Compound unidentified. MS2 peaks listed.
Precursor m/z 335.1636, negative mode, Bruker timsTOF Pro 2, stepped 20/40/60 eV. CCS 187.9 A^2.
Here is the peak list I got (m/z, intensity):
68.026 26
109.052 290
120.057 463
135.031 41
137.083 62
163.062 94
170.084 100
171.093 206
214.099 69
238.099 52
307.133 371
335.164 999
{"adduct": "[M-H]-", "formula": "C18H20N6O", "smiles": "Cc1c(C(=O)NC2(c3nnc[nH]3)CCC2)ccc2cnc(C3CC3)n12", "name": "3-cyclopropyl-5-methyl-N-[1-(4H-1,2,4-triazol-3-yl)cyclobutyl]imidazo[1,5-a]pyridine-6-carboxamide"}
